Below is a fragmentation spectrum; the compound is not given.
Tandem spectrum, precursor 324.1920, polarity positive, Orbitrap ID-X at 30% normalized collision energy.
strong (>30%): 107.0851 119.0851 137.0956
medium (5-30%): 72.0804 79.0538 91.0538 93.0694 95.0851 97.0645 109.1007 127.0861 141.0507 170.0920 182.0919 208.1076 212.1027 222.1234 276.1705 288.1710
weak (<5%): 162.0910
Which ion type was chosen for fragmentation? [M+H]+. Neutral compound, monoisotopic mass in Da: 323.1845. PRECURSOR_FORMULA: C16H26N3O4+. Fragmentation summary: 137.0956 C9H13O+, 119.0851 C9H11+, 107.0851 C8H11+. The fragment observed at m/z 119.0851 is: C9H11+. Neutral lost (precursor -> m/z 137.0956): C7H13N3O3. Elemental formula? C16H25N3O4. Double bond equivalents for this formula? 6. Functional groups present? amide. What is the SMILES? CC(C)(C)c1nnc(C(=O)NCC2CCC3(CCOCC3)O2)o1.
